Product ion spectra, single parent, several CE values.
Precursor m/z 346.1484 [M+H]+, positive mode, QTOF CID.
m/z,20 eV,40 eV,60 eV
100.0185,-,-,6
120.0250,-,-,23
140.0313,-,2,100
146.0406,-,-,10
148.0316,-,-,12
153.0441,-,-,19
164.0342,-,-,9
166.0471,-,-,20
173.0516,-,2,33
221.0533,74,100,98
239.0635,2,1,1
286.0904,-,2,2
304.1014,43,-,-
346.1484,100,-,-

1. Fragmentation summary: 304.1014 C14H12F2N5O+; 221.0533 C11H7F2N2O+; 153.0441 C10H5N2+
2. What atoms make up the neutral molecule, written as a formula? C17H17F2N5O
3. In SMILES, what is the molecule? Cc1cn(-c2c(F)cccc2F)nc1C(=O)Nc1cnn(C(C)C)c1
